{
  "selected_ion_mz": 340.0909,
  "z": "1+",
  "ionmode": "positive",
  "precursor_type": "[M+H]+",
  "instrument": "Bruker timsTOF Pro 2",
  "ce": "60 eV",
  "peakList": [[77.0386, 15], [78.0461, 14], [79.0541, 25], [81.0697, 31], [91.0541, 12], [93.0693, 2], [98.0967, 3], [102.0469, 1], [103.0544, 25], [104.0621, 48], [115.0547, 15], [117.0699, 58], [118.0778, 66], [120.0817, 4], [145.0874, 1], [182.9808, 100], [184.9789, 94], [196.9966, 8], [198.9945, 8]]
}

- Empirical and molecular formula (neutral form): C16H22BrNO2
- What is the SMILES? Cc1cc(CCC(=O)NC2CCC(O)CC2)ccc1Br
